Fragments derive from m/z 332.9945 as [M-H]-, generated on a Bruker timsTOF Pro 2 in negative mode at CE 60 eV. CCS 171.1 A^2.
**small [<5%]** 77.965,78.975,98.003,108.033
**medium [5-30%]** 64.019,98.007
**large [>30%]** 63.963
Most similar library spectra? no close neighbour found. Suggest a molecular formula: C12H12ClFN2O2S2. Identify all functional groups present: sulfonamide; benzene ring; thiazole; aryl fluoride; aryl chloride. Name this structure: 1-(3-chloro-4-fluorophenyl)-N-[(5-methyl-1,3-thiazol-2-yl)methyl]methanesulfonamide. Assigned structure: Cc1cnc(CNS(=O)(=O)Cc2ccc(F)c(Cl)c2)s1.
